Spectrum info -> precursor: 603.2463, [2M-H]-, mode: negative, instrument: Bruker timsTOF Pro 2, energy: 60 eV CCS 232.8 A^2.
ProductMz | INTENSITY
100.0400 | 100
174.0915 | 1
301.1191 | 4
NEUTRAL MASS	302.1267
FORMULA	C16H18N2O4
FRAGMENTS	301.1191 C16H17N2O4-, 100.0400 C4H6NO2-
SMILES	O=C(Cc1ccc(N2CCCC2=O)cc1)NC1(C(=O)O)CC1
